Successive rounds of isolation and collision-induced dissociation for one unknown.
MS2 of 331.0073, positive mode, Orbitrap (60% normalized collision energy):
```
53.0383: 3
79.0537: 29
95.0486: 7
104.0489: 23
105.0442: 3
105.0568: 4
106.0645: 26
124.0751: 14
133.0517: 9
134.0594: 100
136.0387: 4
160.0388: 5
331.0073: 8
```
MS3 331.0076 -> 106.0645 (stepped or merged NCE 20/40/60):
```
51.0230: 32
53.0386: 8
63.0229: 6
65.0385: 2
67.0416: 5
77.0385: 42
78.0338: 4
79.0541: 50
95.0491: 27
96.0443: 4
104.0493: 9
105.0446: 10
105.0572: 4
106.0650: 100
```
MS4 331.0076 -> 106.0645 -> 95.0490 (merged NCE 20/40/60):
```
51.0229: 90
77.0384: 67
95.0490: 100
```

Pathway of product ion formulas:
C15H12BrN2O2+ -(C8H4BrNO2)-> C7H8N+
Adduct: [M+H]+
Formula: C15H11BrN2O2
Smiles: Cc1ccc2oc(C(=O)Nc3cccc(Br)c3)cc2n1
